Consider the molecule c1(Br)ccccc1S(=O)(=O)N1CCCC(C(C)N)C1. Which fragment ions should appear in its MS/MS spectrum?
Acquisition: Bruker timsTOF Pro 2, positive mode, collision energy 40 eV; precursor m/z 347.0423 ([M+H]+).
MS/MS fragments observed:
94.042/0.06
96.080/0.04
110.097/0.16
154.950/1.00
182.957/0.24
202.917/0.06
218.912/0.72
220.928/0.04
261.955/0.22
